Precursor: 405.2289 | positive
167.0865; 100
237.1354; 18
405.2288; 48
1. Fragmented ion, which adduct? [M+H]+
2. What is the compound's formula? C24H28N4O2
3. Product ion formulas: 237.1354 C11H17N4O2+, 167.0865 C13H11+
4. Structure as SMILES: c1cccc(C(OCCN2CCCC(c3n[nH]cc3C(N)=O)C2)c2ccccc2)c1
5. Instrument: Bruker timsTOF Pro 2
6. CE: 20 eV
7. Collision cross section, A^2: 199.0
